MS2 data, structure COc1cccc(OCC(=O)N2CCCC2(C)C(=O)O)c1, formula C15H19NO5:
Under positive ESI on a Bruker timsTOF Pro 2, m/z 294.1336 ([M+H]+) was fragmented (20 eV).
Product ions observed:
large: [220.134, 248.129, 294.134]
medium: [84.081, 137.060, 142.087]
small: [96.081, 112.076, 125.060, 130.087, 165.055, 170.082]
Ion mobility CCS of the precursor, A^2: 170.6
